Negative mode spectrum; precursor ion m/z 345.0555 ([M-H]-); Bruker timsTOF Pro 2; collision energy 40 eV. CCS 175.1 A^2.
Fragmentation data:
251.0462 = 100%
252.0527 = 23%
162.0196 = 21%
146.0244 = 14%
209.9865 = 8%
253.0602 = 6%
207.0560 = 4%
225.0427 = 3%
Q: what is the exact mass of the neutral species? 346.0623. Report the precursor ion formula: C16H13N2O5S-. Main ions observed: 209.9865 C8H4NO4S-, 146.0244 C8H4NO2-. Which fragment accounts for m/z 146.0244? C8H4NO2-. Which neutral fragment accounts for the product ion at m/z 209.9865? C8H9NO. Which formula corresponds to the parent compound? C16H14N2O5S. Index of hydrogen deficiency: 11. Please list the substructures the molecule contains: imide, aniline nitrogen, sulfonamide, benzene ring. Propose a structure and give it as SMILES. CCOc1ccccc1NS(=O)(=O)c1ccc2c(c1)C(=O)NC2=O. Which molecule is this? N-(2-ethoxyphenyl)-1,3-dioxo-2,3-dihydro-1H-isoindole-5-sulfonamide.
